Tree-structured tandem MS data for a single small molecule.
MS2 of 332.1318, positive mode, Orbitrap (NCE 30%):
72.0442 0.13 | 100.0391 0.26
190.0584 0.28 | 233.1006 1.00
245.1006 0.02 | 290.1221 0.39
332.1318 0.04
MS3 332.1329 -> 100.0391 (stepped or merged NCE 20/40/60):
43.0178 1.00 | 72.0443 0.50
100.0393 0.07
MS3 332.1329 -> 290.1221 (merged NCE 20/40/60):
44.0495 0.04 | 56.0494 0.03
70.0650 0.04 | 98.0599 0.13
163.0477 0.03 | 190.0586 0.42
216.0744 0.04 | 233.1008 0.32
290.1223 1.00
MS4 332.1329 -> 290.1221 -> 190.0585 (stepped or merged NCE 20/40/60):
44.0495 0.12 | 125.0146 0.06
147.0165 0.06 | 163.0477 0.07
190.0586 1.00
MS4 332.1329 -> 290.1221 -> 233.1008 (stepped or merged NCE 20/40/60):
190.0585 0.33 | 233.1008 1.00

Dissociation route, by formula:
C13H17F3N5O2+ -(C9H11F3N4)-> C4H6NO2+
C13H17F3N5O2+ -(C2H2O)-> C11H15F3N5O+ -(C4H8N2O)-> C7H7F3N3+
C13H17F3N5O2+ -(C2H2O)-> C11H15F3N5O+ -(C2H3NO)-> C9H12F3N4+
{"adduct": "[M+H]+", "formula": "C13H16F3N5O2", "smiles": "CC(=O)NCC(=O)N1CCN(c2cc(C(F)(F)F)ncn2)CC1"}
